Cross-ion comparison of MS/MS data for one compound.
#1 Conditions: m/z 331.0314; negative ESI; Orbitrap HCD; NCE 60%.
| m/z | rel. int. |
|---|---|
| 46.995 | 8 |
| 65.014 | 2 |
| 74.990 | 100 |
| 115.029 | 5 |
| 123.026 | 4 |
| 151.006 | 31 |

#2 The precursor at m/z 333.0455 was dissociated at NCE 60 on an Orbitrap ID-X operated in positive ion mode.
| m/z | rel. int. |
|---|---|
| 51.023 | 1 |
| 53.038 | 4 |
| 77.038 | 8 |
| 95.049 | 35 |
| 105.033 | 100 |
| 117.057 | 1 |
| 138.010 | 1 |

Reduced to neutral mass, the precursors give 332.0387 from 331.0314 as [M-H]-, 332.0382 from 333.0455 as [M+H]+.
Question: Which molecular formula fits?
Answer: C16H13ClN2O2S
Question: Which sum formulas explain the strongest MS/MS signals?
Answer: from the [M+H]+ precursor, 105.033 C7H5O+, 77.038 C6H5+
Question: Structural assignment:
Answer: O=C(c1ccccc1)N1CC(O)N(c2ccc(Cl)cc2)C1=S
Question: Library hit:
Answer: 1-benzoyl-3-(4-chlorophenyl)-4-hydroxy-2-imidazolidinethione
